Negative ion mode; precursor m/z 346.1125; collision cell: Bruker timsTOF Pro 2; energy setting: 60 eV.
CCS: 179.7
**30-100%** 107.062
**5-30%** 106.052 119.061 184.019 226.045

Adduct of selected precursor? [M-H]-
Possible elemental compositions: C19H17N5S (-2.0 ppm), C16H18FN5OS (-5.3 ppm), C18H22ClN3S (-7.3 ppm); 71 CHNOPSFCl formulas within 10 ppm
Identify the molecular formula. C19H17N5S
Annotation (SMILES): c1ccc(-c2csc3ncnc(N4CCCC4c4ncc[nH]4)c23)cc1
